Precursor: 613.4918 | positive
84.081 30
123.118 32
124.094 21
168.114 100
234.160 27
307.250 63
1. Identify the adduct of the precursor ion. [2M+H]+
2. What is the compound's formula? C17H30N4O
3. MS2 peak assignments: 307.250 C17H31N4O+, 234.160 C13H20N3O+, 168.114 C8H14N3O+, 123.118 C9H15+, 84.081 C5H10N+
4. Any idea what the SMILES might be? Cc1n[nH]c(C)c1C(C)C(=O)NC1CC(C)(C)NC(C)(C)C1
5. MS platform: Bruker timsTOF Pro 2
6. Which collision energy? 60 eV
7. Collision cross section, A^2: 256.0
